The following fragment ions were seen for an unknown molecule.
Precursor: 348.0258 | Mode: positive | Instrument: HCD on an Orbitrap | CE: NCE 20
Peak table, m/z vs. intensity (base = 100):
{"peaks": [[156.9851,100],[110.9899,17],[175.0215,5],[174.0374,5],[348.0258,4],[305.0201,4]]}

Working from [M+H-H2O]+: M = 348.0258 + 17.0033 = 365.0291 Da.
Accurate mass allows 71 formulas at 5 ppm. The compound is C17H13ClFNO3S (+0.6 ppm, 11 rings plus double bonds).
Proposed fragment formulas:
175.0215 C10H7OS+, loss of C7H5ClFNO
174.0374 C10H8NS+, loss of C7H4ClFO2
156.9851 C7H3ClFO+, loss of C10H9NOS
Confirmed: O=C(NCC(O)c1ccc(-c2ccsc2)o1)c1c(F)cccc1Cl (C17H13ClFNO3S).
